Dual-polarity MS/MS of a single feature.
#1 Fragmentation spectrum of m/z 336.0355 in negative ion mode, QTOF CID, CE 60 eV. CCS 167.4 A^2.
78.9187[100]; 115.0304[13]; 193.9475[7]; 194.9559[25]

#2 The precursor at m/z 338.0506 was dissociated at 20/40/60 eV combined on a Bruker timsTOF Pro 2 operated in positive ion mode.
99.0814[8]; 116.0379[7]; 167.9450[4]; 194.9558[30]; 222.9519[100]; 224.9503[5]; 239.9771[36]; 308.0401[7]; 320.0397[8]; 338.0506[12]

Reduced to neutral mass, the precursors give 337.0428 from 336.0355 as [M-H]-; 337.0433 from 338.0506 as [M+H]+.
Formula: C14H16BrN3O2. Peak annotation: from the [M-H]- precursor, 194.9559 C7H4BrN2-; 193.9475 C7H3BrN2-; 115.0304 C7H3N2-; 78.9187 Br-. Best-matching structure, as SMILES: O=C(NCC1(CCO)CC1)c1cc(Br)cc2[nH]cnc12. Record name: 6-bromo-N-{[1-(2-hydroxyethyl)cyclopropyl]methyl}-1H-1,3-benzodiazole-4-carboxamide.
